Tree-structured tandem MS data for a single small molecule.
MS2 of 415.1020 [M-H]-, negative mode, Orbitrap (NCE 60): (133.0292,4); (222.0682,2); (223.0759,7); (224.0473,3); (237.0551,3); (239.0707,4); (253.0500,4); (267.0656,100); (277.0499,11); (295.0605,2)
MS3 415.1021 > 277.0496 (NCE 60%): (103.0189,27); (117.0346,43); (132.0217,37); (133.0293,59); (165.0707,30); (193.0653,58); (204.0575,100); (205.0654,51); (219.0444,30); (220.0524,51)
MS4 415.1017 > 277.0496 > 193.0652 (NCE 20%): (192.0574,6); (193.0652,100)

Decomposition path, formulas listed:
C21H19O9- -(C4H10O5)-> C17H9O4- -(C3O3)-> C14H9O-
1. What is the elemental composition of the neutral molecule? C21H20O9
2. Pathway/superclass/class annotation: Shikimates and Phenylpropanoids; Isoflavonoids
3. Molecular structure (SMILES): O=c1c(-c2ccc(O)cc2)coc2c(C3OC(CO)C(O)C(O)C3O)c(O)ccc12
4. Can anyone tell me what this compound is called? Puerarin
5. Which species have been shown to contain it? Pueraria montana, Pueraria tuberosa and 2 more
